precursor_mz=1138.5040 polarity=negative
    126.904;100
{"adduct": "[M-H]-", "neutral_mass": "1139.5120", "formula": "C20H14I6N2O6", "class": "Benzoic acids and derivatives", "smiles": "O=C(CCCCC(=O)Nc1c(I)cc(I)c(C(=O)O)c1I)Nc1c(I)cc(I)c(C(=O)O)c1I", "name": "Iodipamide", "instrument": "Orbitrap ID-X", "collision_energy": "NCE 15%"}
